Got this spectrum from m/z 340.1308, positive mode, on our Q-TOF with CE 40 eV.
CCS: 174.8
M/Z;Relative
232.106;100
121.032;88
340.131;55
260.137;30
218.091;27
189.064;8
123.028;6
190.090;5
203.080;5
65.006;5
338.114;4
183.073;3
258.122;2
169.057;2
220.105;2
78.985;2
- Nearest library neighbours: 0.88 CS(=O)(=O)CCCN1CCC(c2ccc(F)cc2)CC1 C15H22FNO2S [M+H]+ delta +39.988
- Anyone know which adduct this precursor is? [M+H]+
- Candidate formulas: C13H20F3N3O2S (+2.0 ppm), C10H22ClN7O2S (-2.6 ppm), C15H27ClFNS2 (-6.6 ppm); 63 CHNOPSFCl formulas within 10 ppm
- What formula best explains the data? C13H20F3N3O2S
- Composition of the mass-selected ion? C13H21F3N3O2S+
- Proposed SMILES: CS(=O)(=O)CCCN1CCCC(c2cc(C(F)(F)F)[nH]n2)C1
